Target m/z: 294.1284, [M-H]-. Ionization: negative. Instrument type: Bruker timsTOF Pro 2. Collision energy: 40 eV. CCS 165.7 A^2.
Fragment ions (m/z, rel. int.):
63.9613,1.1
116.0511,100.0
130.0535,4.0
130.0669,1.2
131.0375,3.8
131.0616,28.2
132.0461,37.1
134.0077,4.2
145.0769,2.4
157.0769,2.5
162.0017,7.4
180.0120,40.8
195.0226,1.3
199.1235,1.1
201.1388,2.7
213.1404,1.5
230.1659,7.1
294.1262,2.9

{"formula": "C14H21N3O2S", "smiles": "CCCCC(CN)NS(=O)(=O)c1ccc(C#N)cc1C"}
